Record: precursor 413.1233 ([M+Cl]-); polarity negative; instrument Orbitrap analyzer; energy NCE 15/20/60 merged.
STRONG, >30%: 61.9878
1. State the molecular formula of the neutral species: C15H24F2N4O3S
2. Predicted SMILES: CS(=O)(=O)N(CCC1CCCC1(F)F)Cc1nnc2n1CCOCC2
